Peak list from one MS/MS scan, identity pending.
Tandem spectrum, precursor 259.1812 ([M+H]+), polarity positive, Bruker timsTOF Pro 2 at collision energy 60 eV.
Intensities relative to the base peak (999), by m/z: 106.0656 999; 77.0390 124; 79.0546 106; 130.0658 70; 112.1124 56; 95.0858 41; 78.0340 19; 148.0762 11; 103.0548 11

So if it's [M+H]+, the molecule itself is 259.1812 - 1.0073 = 258.1739 Da.
We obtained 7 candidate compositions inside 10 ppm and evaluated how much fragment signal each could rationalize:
C13H23FN2O2 -1.7 ppm, 14%
C16H22N2O +2.8 ppm, 100%
C6H20F2N8O +4.3 ppm, 69%
C9H19FN8 +8.7 ppm, 94%
Assigned: C16H22N2O; ppm error +2.8; rings + double bonds 7.
Fragments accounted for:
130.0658 C9H8N+, loss of C7H15NO
112.1124 C7H14N+, loss of C9H9NO
106.0656 C7H8N+, loss of C9H15NO
95.0858 C7H11+, loss of C9H12N2O
79.0546 C6H7+, loss of C10H16N2O
77.0390 C6H5+, loss of C10H18N2O; phenyl
Q: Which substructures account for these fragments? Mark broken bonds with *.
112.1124 *N1C2CCCC1CC2
106.0656 *Cc1ccccc1N*
95.0858 *C1CCCC(*)CC1
79.0546 *c1ccccc1*
The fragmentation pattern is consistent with CC(=O)Nc1ccccc1CN1C2CCCC1CC2, formula C16H22N2O.
